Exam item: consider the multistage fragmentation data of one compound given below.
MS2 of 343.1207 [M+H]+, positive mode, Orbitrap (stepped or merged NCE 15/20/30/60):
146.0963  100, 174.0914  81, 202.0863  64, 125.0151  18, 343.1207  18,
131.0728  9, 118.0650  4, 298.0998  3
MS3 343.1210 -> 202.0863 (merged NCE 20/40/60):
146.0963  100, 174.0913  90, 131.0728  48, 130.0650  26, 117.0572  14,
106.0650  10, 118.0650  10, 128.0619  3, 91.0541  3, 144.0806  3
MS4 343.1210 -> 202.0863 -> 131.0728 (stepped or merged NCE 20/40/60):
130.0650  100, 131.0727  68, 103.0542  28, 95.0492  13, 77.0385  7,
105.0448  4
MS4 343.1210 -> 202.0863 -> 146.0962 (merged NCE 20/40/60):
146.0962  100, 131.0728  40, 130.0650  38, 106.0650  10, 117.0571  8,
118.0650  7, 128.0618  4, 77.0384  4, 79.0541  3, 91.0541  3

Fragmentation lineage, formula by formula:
C19H20ClN2O2+ -(C7H8ClN)-> C12H12NO2+ -(C3H3O2)-> C9H9N+
C19H20ClN2O2+ -(C7H8ClN)-> C12H12NO2+ -(C2O2)-> C10H12N+
FORMULA	C19H19ClN2O2
SMILES	CC1(C)C(=O)N(CC(=O)NCc2ccccc2Cl)c2ccccc21
NAME	N-[(2-CHLOROPHENYL)METHYL]-2-(3,3-DIMETHYL-2-OXO-2,3-DIHYDRO-1H-INDOL-1-YL)ACETAMIDE
